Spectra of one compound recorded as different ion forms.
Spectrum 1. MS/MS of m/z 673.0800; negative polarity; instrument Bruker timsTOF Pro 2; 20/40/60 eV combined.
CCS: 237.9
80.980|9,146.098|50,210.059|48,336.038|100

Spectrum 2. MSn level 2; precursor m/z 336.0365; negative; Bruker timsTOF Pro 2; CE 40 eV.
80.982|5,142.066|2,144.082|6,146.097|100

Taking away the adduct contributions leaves 337.0436 from 673.0800 as [2M-H]-, 337.0438 from 336.0365 as [M-H]-.
1. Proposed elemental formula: C15H15NO4S2
2. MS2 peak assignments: from the [2M-H]- precursor, 336.038 C15H14NO4S2-, 210.059 C10H12NO2S-, 146.098 C10H12N-, 80.980 C4HS-
3. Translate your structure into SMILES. CC1CCN(S(=O)(=O)c2cc(C(=O)O)cs2)c2ccccc21
4. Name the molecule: 5-[(4-methyl-1,2,3,4-tetrahydroquinolin-1-yl)sulfonyl]thiophene-3-carboxylic acid
